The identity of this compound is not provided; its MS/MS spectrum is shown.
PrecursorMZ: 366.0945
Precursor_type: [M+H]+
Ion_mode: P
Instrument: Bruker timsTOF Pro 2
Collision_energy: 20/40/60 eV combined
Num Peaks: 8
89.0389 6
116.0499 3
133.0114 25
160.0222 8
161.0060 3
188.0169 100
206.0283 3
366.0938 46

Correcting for [M+H]+, the parent compound comes out at 366.0945 - 1.0073 = 365.0872 Da.
Mass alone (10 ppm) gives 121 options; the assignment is C16H19N3O3S2, error +1.2 ppm, RDBE 9.
So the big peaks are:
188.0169 C10H6NOS+, loss of C6H14N2O2S
160.0222 C9H6NS+, loss of C7H14N2O3S
Identity: (2S)-1-methanesulfonyl-2-methyl-4-(5-phenyl-1,3-thiazole-4-carbonyl)piperazine, C16H19N3O3S2, structure c1(C(=O)N2CCN(S(C)(=O)=O)C(C)C2)ncsc1-c1ccccc1.
Stereochemistry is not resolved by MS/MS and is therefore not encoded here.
